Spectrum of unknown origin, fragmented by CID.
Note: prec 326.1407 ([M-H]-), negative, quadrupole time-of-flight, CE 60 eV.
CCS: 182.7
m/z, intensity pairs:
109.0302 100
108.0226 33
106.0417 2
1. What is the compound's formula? C19H21NO4
2. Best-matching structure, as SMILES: CCc1ccc(C(=O)N(C)CC2COc3ccccc3O2)c(O)c1
